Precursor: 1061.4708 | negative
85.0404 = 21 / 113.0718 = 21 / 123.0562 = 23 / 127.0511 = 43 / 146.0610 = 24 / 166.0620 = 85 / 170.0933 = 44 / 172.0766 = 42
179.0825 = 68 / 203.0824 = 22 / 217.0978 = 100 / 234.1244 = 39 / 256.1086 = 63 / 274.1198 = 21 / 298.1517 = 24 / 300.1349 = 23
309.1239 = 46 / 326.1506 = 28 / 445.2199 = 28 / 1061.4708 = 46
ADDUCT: [M-H]-
FORMULA: C54H66N10O13
FRAGMENTS: 326.1506 C18H20N3O3-; 217.0978 C12H13N2O2-; 179.0825 C9H11N2O2-
SMILES: CC(NC(=O)C(Cc1ccccc1)NC(=O)C(CCC(N)=O)NC(=O)CNC(=O)C1CCCN1C(=O)C(Cc1ccccc1)NC(=O)C(N)Cc1ccc(O)cc1)C(=O)NC(Cc1ccccc1)C(=O)NC(CO)C(=O)O
NAME: chemerin C-terminal peptide
INSTRUMENT: Orbitrap ID-X
COLLISION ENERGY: NCE 20/45/60 merged
